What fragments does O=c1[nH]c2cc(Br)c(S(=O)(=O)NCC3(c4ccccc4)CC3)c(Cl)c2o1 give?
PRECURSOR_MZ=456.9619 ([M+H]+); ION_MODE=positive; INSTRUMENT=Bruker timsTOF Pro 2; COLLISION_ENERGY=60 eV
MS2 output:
mass: 91.054 103.053 131.086 103.058 102.046 131.089 116.061 129.071 116.058 115.054
rel_int: 100 40 39 18 18 12 10 10 7 6
Collision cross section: 181.3
